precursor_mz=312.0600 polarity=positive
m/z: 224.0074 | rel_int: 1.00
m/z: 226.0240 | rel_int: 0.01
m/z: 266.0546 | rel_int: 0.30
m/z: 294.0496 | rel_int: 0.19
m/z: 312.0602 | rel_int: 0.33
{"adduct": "[M+H]+", "formula": "C14H18BrNO2", "neutral_losses": "H2O (water) to 294.0496", "groups": "amide; alcohol; benzene ring; aryl bromide", "smiles": "Cc1cc(Br)c2c(c1)CN(C(=O)C(C)(C)O)CC2", "instrument": "Bruker timsTOF Pro 2", "collision_energy": "20 eV", "ccs": "164.0"}
